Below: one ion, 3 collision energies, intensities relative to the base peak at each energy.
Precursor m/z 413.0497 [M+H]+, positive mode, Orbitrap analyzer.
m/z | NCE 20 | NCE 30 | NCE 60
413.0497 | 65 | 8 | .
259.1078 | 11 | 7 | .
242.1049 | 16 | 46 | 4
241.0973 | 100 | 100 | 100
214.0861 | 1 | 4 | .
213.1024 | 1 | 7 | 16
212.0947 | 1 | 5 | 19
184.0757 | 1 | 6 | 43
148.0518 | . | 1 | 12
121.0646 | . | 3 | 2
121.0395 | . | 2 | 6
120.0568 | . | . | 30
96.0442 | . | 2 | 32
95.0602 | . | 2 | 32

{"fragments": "259.1078 C14H15N2O3+, 242.1049 C14H14N2O2+, 241.0973 C14H13N2O2+, 213.1024 C13H13N2O+, 212.0947 C13H12N2O+, 148.0518 C9H8O2+, 120.0568 C8H8O+, 95.0602 C5H7N2+", "formula": "C20H17BrN2O3", "smiles": "COc1ccc(C(=O)Nc2cccnc2)cc1COc1ccccc1Br"}
